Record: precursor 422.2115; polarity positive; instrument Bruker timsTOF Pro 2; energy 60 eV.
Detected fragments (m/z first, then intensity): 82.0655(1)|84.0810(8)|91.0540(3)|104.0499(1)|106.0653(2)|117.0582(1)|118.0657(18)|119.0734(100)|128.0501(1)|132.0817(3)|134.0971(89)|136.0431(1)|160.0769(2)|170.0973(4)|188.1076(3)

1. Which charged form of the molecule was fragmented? [M+H]+
2. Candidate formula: C21H31N3O4S
3. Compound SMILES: CCCS(=O)(=O)N1CCC(NC(=O)C2CC(=O)N(c3ccccc3CC)C2)CC1
